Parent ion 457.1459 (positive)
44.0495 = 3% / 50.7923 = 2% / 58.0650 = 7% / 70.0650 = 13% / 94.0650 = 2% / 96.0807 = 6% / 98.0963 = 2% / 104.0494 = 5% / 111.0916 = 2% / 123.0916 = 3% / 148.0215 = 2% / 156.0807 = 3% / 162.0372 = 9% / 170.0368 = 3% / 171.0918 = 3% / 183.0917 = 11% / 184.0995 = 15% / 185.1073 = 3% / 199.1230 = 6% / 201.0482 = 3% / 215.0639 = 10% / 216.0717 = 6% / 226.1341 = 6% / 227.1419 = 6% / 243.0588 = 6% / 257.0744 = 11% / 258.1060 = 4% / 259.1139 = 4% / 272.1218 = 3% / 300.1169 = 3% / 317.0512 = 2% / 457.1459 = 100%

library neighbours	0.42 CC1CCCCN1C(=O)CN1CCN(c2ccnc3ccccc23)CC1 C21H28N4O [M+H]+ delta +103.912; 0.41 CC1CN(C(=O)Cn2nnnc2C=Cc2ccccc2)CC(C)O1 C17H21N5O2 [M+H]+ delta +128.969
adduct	[M+H]+
candidate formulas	C23H25ClN4O2S (-0.1 ppm), C15H21ClN10O5 (+0.3 ppm), C31H21ClN2 (-1.5 ppm), C19H24F4O8 (-4.6 ppm); 159 CHNOPSFCl formulas within 5 ppm
formula	C23H25ClN4O2S
fragments	257.0744 C14H13N2OS+; 184.0995 C12H12N2+; 70.0650 C4H8N+
smiles	COc1ccc(NC(=O)CSC2=NC3(CCN(C)CC3)N=C2c2ccccc2)cc1Cl
instrument	Orbitrap ID-X
collision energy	stepped or merged NCE 20/45/60
